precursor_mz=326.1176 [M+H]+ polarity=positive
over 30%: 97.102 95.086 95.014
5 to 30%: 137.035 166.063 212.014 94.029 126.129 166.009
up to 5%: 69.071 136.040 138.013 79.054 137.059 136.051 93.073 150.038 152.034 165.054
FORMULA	C14H19N3O4S
NAME	1-cyclohexyl-N-{[5-(furan-2-yl)-1,2,4-oxadiazol-3-yl]methyl}methanesulfonamide
SMILES	O=S(=O)(CC1CCCCC1)NCc1noc(-c2ccco2)n1
INSTRUMENT	Bruker timsTOF Pro 2
COLLISION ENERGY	40 eV
CCS	176.4
